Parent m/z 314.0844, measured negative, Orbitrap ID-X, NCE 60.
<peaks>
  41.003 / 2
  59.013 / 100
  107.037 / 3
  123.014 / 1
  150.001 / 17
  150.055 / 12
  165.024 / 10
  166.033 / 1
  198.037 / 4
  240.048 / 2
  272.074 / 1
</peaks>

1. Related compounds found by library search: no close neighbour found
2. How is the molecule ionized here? [M-H]-
3. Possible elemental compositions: C10H20ClFN3O3P (+0.6 ppm), C8H16F2N5O4P (+2.8 ppm), C11H22ClNO5S (+3.0 ppm), C17H17NO3S (-3.9 ppm); 27 CHNOPSFCl formulas within 5 ppm
4. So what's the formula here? C17H17NO3S
5. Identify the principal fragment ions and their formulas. 198.037 C12H8NS-, 165.024 C8H7NOS-, 150.001 C7H4NOS-, 59.013 C2H3O2-
6. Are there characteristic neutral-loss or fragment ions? 59.013 = acetate or sugar cross-ring ion
7. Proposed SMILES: CC(=O)Nc1ccc(Sc2ccccc2COC(C)=O)cc1
